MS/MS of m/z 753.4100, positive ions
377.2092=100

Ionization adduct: [2M+H]+
Neutral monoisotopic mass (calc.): 376.2012
Which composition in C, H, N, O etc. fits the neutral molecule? C21H24N6O
Top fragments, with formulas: 377.2092 C21H25N6O+
MS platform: Bruker timsTOF Pro 2
CE: 40 eV
CCS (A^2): 266.0
